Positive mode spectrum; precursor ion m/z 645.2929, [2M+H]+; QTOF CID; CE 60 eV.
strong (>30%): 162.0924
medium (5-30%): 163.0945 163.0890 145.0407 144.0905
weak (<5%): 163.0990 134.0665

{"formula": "C18H18N4O2", "precursor_ion": "C36H37N8O4+", "groups": "amide; pyridine; imidazole", "smiles": "O1CCCC(NC(=O)c2cn3ccccc3n2)C1c1ccncc1", "name": "N-[(2R,3S)-2-(pyridin-4-yl)oxan-3-yl]imidazo[1,2-a]pyridine-2-carboxamide"}
